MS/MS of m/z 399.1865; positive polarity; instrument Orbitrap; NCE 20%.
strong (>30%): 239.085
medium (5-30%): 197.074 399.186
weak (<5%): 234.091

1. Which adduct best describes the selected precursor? [M+H]+
2. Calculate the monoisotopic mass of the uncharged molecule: 398.1776
3. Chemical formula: C21H26N4O2S
4. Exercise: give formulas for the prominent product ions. 239.085 C11H15N2O2S+; 197.074 C9H13N2OS+
5. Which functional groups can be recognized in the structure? amide, benzene ring, indole, thiazole
6. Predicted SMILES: CC(=O)N(CC(C)C)c1nc(C)c(C(=O)NCCc2c[nH]c3ccccc23)s1
